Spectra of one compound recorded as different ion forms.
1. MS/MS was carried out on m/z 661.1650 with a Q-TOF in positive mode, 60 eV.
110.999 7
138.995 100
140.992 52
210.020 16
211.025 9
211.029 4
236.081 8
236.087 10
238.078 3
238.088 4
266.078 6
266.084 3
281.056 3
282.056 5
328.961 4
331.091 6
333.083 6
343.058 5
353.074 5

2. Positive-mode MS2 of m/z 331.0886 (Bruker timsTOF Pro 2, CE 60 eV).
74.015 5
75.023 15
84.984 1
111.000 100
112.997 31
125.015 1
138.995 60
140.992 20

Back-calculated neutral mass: 330.0789 from 661.1650 as [2M+H]+, 330.0813 from 331.0886 as [M+H]+.
- What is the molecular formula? C14H19ClN2O3S
- Which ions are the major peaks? from the [2M+H]+ precursor, 138.995 C7H4ClO+; 110.999 C6H4Cl+
- Report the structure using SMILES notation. CS(=O)(=O)NCC1CCCCN1C(=O)c1ccccc1Cl
